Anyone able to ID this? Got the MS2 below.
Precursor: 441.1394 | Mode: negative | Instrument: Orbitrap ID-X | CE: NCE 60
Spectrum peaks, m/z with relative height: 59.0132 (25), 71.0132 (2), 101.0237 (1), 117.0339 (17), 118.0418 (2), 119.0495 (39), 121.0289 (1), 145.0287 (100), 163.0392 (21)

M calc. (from [M-H]-): 441.1394 + 1.0073 = 442.1467 Da
We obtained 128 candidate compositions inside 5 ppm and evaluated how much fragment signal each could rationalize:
C25H28ClO3P +0.5 ppm, 100%
C17H18N10O5 +1.2 ppm, 100%
C20H26O11 -1.9 ppm, 100%
Rather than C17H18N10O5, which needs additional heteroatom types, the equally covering C20H26O11 is selected (-1.9 ppm, RDBE 8).
What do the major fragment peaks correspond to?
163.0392 C9H7O3-, loss of C11H18O8; coumarate
145.0287 C9H5O2-, loss of C11H20O9
119.0495 C8H7O-, loss of C12H18O10
117.0339 C8H5O-, loss of C12H20O10
59.0132 C2H3O2-, loss of C18H22O9; acetate or sugar cross-ring ion
Biosynthesis-based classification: Shikimates and Phenylpropanoids; Phenylpropanoids (C6-C3)
Organism(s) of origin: Lilium auratum
Thus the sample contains Regaloside I (C20H26O11), drawn as CC(=O)OCC(COC1OC(CO)C(O)C(O)C1O)OC(=O)C=Cc1ccc(O)cc1.
